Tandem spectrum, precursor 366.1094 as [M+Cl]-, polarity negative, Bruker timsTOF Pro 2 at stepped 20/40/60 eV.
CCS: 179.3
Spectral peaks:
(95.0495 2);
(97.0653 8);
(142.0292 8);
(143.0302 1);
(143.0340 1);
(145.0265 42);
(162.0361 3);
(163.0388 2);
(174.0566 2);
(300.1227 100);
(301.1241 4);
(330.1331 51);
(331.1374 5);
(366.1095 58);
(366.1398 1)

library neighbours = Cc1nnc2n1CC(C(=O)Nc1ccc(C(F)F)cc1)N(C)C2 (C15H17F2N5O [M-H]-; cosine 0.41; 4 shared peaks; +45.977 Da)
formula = C16H20F3NO3
smiles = O=C(NC(CO)c1ccccc1C(F)(F)F)C1(O)CCCCC1
